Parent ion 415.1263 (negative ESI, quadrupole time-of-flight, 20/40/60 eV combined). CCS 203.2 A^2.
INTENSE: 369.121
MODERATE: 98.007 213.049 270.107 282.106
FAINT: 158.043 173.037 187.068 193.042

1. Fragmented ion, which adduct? [M+HCOO]-
2. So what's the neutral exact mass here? 370.1275
3. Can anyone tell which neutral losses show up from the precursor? CH2O2 (formic acid from the adduct) to 369.121
4. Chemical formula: C16H20F2N4O2S
5. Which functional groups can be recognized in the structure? urea, pyridine, thiazole
6. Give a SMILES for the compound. CCC(NC(=O)NCc1ccnc(OCC(F)F)c1)c1nc(C)cs1
